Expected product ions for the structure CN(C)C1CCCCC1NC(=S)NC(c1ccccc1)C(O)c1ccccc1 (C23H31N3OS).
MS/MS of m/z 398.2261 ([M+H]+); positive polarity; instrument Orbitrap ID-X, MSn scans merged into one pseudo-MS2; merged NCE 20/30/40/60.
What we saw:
strong (>30%): 157.079 [C7H13N2S+] 335.158 [C21H23N2S+]
medium (5-30%): 98.096 [C6H12N+] 126.128 [C8H16N+] 81.070 [C6H9+] 185.111 [C9H17N2S+] 105.033 [C7H5O+] 79.054 [C6H7+]
